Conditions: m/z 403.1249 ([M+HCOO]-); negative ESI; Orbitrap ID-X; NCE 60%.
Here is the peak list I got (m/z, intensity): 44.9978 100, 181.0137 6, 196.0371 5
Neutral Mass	358.1264
Precursor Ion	C17H23O11-
Fragments	196.0371 C9H8O5-, 44.9978 CHO2-
Formula	C16H22O9
Rdbe	6
Class	Organooxygen compounds / Carbohydrates and carbohydrate conjugates
Np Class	Terpenoids / Monoterpenoids
Groups	ester; alcohol; methoxy; glycoside; benzene ring
Smiles	COC(=O)c1cc(OC)c(OC2OC(C)C(O)C(O)C2O)c(OC)c1
Name	3,5-Dimethoxy-4-[(alpha-L-rhamnopyranosyl)oxy]benzoic acid methyl ester
